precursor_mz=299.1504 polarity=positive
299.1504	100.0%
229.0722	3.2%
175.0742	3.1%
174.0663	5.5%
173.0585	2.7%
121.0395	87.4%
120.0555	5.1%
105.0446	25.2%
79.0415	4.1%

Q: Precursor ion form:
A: [M+H]+
Q: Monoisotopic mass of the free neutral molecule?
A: 298.1430
Q: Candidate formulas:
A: C16H18N4O2 (+0.5 ppm), C12H23FO7 (+1.1 ppm), C11H19ClN8 (+3.4 ppm), C11H18F4N4O (+4.9 ppm), C15H22O6 (+5.0 ppm); 14 CHNOPSFCl formulas within 5 ppm
Q: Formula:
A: C16H18N4O2
Q: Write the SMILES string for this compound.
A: O=C1NCCC1(c1nc(-c2ccncc2)no1)C1CCCC1
Q: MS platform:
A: Orbitrap ID-X
Q: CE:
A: stepped or merged NCE 20/45/60
